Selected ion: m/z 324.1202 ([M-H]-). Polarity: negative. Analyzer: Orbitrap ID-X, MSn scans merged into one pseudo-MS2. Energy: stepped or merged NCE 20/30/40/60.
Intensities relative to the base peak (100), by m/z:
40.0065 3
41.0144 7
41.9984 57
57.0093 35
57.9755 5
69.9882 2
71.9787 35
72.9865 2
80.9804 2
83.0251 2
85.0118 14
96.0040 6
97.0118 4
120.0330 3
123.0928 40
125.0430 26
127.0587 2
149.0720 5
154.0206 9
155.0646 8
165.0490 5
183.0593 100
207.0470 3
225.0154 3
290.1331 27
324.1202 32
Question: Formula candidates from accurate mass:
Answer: C15H23N3OS2 (-2.4 ppm), C16H24NO2PS (+2.9 ppm), C9H19F4N3O5 (+4.3 ppm), C8H20F4N5O2P (-4.9 ppm); 23 CHNOPSFCl formulas within 5 ppm
Question: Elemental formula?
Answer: C15H23N3OS2
Question: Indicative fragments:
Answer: 41.9984 = cyanate
Question: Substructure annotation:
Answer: amide, thiophene
Question: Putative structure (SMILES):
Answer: CCc1c(C(=O)NNC(=S)NC2CCCCC2)csc1C
